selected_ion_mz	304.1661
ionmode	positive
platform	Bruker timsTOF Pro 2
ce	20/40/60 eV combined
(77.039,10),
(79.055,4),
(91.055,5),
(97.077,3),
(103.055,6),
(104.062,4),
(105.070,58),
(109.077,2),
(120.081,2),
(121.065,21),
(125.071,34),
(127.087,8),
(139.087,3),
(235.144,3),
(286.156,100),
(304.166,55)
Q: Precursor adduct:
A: [M+H]+
Q: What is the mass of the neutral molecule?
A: 303.1583
Q: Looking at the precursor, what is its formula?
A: C16H22N3O3+
Q: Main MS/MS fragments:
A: 286.156 C16H20N3O2+, 125.071 C6H9N2O+, 105.070 C8H9+
Q: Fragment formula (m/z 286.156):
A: C16H20N3O2+
Q: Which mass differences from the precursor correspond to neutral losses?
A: H2O (water) to 286.156
Q: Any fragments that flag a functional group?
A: 91.055 = benzyl/tropylium; 77.039 = phenyl
Q: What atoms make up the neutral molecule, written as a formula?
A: C16H21N3O3
Q: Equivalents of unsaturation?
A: 8
Q: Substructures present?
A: amide; alcohol; benzene ring; pyrazole
Q: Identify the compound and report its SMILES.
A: Cc1nn(C)c(C)c1OCC(=O)NCc1cccc(CO)c1
